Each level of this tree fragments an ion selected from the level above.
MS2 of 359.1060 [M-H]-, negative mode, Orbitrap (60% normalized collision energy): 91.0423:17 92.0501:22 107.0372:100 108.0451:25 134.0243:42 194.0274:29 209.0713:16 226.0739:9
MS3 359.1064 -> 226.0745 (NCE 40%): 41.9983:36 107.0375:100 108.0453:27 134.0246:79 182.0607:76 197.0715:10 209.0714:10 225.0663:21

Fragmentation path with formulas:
C18H19N2O4S- -(C5H9O2S)-> C13H10N2O2-
FORMULA: C18H20N2O4S
SMILES: CCOc1ccccc1NC(=O)c1ccccc1NS(=O)(=O)C1CC1
